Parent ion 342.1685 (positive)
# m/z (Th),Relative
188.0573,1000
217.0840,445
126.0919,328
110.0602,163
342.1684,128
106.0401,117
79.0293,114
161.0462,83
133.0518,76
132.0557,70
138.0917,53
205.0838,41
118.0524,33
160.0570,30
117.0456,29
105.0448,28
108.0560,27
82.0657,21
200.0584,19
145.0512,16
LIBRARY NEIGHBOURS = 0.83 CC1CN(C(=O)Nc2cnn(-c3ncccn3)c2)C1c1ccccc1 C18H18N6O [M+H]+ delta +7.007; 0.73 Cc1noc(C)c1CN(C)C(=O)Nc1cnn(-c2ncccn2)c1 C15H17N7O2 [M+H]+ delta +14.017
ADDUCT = [M+H]+
FORMULA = C16H19N7O2
FRAGMENTS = 217.0840 C9H9N6O+, 188.0573 C8H6N5O+, 126.0919 C7H12NO+, 110.0602 C6H8NO+, 79.0293 C4H3N2+
SMILES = c1cnc(-n2cc(NC(=O)NCc3c(CC)noc3CC)cn2)nc1
NAME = 3-[(3,5-diethyl-1,2-oxazol-4-yl)methyl]-1-[1-(pyrimidin-2-yl)-1H-pyrazol-4-yl]urea
INSTRUMENT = Bruker timsTOF Pro 2
COLLISION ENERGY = stepped 20/40/60 eV
CCS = 188.7
